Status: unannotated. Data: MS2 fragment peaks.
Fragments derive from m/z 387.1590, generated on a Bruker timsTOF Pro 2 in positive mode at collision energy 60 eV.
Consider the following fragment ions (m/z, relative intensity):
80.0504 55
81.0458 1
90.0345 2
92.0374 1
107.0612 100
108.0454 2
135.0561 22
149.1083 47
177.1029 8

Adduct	[M+H]+
Precursor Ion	C20H24ClN4O2+
Formula	C20H23ClN4O2
Smiles	C(C)Cn1ncc(C(=O)NC2CCN(c3ccc(Cl)cc3)C2=O)c1C1CC1
